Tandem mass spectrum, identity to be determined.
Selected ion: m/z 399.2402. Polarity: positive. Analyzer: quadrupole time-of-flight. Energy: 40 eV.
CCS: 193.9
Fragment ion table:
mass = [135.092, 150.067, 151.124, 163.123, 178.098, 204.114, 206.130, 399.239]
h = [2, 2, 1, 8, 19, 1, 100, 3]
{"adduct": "[M+H]+", "formula": "C22H30N4O3", "name": "1-{[6-(diethylamino)pyridin-3-yl]methyl}-3-[(2,3-dihydro-1,4-benzodioxin-2-yl)methyl]-3-ethylurea", "smiles": "C1Oc2ccccc2OC1CN(CC)C(=O)NCc1ccc(N(CC)CC)nc1"}
